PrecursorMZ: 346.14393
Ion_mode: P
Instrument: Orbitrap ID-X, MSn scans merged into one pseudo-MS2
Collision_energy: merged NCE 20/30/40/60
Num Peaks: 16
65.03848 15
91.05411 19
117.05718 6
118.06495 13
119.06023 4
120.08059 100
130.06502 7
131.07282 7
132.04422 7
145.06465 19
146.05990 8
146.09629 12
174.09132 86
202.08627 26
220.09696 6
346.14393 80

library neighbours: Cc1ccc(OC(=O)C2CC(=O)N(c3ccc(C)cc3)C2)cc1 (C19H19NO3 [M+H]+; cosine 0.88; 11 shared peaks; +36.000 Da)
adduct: [M+H]+
neutral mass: 345.1365
formula: C22H19NO3
fragments: 202.08627 C12H12NO2+, 174.09132 C11H12NO+, 146.09629 C10H12N+, 146.05990 C9H8NO+, 145.06465 C10H9O+, 120.08059 C8H10N+, 118.06495 C8H8N+, 91.05411 C7H7+
groups: ester, lactam, benzene ring
smiles: c1cc(N2CC(C(=O)Oc3cccc4ccccc34)CC2=O)ccc1C
